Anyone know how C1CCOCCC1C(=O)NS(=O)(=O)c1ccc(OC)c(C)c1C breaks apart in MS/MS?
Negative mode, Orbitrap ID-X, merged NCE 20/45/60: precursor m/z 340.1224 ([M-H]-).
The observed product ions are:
moz = [41.9981, 63.9619, 134.0605, 136.0525, 146.0606, 162.0555, 226.0178, 340.1224]
rel_int = [22, 4, 4, 100, 3, 13, 6, 88]
annotation = ["CNO-", "O2S-", "", "", "", "", "C9H8NO4S-", "C16H22NO5S-"]
